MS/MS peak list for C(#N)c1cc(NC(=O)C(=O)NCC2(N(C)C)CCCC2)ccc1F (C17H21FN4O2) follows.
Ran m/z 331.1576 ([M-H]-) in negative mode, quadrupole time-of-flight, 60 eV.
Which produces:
       m/e     I(rel)      label
   135.037        100   C7H4FN2-
   108.026         12    C6H3FN-
CCS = 184.6
